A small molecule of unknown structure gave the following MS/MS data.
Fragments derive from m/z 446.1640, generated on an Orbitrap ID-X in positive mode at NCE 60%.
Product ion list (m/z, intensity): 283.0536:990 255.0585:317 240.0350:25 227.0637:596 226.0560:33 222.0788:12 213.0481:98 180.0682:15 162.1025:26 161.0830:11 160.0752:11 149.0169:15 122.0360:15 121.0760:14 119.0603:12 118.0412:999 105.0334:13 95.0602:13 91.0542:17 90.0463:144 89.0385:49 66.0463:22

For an [M+H]+ ion, the uncharged species has mass 446.1640 - 1.0073 = 445.1567 Da.
Formula: C24H23N5O2S, -1.2 ppm, RDBE 16 (one of 101 candidates at 5 ppm).
Explaining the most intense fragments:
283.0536 C15H11N2O2S+, loss of C9H13N3
255.0585 C14H11N2OS+, loss of C10H13N3O
227.0637 C13H11N2S+, loss of C11H13N3O2
226.0560 C13H10N2S+, loss of C11H14N3O2
213.0481 C12H9N2S+, loss of C12H15N3O2
118.0412 C8H6O+, loss of C16H18N5OS
90.0463 C7H6+, loss of C17H18N5O2S
89.0385 C7H5+, loss of C17H19N5O2S
Parts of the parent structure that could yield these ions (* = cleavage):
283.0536 *C(=O)c1ccc(CN2C(=O)CSc3ncccc32)cc1
255.0585 *c1ccc(CN2C(=O)CSc3ncccc32)cc1
118.0412 *Cc1ccc(C(*)=O)cc1
90.0463 *Cc1ccc(*)cc1
Hit: 1-({4-[4-(PYRIDIN-2-YL)PIPERAZINE-1-CARBONYL]PHENYL}METHYL)-1H,2H,3H-PYRIDO[2,3-B][1,4]THIAZIN-2-ONE, C24H23N5O2S, O=C(c1ccc(CN2C(=O)CSc3ncccc32)cc1)N1CCN(c2ccccn2)CC1
